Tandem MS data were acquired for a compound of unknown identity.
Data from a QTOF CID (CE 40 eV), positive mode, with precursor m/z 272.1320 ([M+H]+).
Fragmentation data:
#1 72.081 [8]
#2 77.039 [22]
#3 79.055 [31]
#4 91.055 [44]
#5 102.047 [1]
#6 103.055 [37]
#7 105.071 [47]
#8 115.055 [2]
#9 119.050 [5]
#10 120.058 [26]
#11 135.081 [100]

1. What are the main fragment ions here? 135.081 C9H11O+; 120.058 C8H8O+; 119.050 C8H7O+; 105.071 C8H9+; 103.055 C8H7+; 91.055 C7H7+; 77.039 C6H5+; 72.081 C4H10N+
2. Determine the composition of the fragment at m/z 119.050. C8H7O+
3. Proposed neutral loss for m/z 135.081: C4H11NO2S
4. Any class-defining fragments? 77.039 = phenyl
5. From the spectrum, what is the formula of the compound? C13H21NO3S
6. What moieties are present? methoxy, sulfonamide, benzene ring
7. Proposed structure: CCN(CC)S(=O)(=O)c1cc(OC)c(C)cc1C
8. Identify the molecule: N,N-diethyl-5-methoxy-2,4-dimethylbenzene-1-sulfonamide
